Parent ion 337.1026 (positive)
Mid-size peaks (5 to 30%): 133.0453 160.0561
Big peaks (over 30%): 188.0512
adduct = [M+H]+
formula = C16H17FN2O3S
fragments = 188.0512 C11H7FNO+; 160.0561 C10H7FN+
rdbe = 9
smiles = CCS(=O)(=O)C1CN(C(=O)c2c[nH]cc2-c2ccc(F)cc2)C1
instrument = Bruker timsTOF Pro 2
collision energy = 40 eV
ccs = 177.2
